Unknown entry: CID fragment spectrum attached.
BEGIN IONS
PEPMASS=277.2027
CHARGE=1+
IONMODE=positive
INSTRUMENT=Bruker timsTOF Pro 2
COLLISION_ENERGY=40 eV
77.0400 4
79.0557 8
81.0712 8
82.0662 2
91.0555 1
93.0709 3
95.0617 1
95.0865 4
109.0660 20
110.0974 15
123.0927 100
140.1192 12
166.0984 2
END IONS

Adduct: [M+H]+
Formula: C15H24N4O
Name: N-[2-(1,5-dimethyl-1H-pyrazol-3-yl)ethyl]-2-azaspiro[3.4]octane-1-carboxamide
Smiles: Cc1cc(CCNC(=O)C2NCC23CCCC3)nn1C
